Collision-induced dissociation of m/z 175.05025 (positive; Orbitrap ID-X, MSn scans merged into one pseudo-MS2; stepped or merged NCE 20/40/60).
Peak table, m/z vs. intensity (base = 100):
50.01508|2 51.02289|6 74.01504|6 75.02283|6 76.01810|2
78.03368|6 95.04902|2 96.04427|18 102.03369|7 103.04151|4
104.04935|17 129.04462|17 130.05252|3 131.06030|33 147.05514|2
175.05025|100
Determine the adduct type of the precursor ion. [M+H]+. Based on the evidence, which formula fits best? C9H6N2O2. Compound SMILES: O=C(O)c1ccnc2ccncc12. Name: 1,6-naphthyridine-4-carboxylic acid.
